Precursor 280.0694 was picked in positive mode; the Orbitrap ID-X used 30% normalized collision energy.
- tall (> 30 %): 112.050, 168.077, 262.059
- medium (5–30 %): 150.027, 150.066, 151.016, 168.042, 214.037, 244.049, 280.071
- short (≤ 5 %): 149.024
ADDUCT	[M+H]+
CANDIDATE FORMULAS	C8H14N3O6P (+0.4 ppm), C6H16F2N3O3PS (+1.1 ppm), C15H12ClF2N (-1.8 ppm); 17 CHNOPSFCl formulas within 5 ppm
FORMULA	C8H14N3O6P
NAME	Cidofovir
SMILES	Nc1ccn(CC(CO)OCP(=O)(O)O)c(=O)n1
